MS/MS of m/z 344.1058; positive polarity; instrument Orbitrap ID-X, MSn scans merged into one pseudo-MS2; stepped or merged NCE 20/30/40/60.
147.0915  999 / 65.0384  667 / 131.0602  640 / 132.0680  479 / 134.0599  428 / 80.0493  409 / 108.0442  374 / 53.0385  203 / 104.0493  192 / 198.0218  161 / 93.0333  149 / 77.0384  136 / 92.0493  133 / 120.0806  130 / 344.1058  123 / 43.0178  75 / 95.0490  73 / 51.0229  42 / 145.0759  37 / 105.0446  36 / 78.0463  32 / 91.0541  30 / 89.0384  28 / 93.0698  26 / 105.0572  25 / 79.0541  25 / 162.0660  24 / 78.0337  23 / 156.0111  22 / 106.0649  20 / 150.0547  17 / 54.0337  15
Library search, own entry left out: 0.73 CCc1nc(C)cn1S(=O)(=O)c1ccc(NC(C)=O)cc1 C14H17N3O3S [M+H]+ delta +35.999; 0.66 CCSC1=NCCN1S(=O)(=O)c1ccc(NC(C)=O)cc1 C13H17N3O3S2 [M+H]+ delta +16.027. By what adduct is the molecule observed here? [M+H]+. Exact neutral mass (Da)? 343.0991. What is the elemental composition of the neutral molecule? C17H17N3O3S. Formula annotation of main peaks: 147.0915 C9H11N2+, 134.0599 C8H8NO+, 132.0680 C8H8N2+, 131.0602 C8H7N2+, 104.0493 C7H6N+. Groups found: amide; benzene ring; imidazole. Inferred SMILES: CC(=O)Nc1ccc(S(=O)(=O)n2cnc3cc(C)c(C)cc32)cc1.
